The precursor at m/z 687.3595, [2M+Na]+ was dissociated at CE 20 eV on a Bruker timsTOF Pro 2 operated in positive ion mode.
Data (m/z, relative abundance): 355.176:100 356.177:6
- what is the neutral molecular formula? C17H24N4O3
